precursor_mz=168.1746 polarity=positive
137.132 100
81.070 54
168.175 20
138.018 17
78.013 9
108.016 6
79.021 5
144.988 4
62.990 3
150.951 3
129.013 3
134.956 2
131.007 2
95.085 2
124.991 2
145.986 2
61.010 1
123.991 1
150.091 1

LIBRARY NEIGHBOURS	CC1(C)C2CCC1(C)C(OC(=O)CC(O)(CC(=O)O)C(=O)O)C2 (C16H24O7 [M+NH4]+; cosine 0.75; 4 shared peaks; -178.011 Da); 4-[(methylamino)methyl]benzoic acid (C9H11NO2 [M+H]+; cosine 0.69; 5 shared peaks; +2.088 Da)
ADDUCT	[M+H]+
CANDIDATE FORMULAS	C11H21N (-0.5 ppm)
FORMULA	C11H21N
CLASS	Prenol lipids / Monoterpenoids
NP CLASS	Terpenoids; Monoterpenoids
NAME	N,2,3,3-tetramethylbicyclo[2.2.1]heptan-2-amine
SMILES	CNC1(C)C2CCC(C2)C1(C)C
REPORTED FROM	Wettsteinia inversa
INSTRUMENT	Orbitrap ID-X
COLLISION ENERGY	15% (normalized)
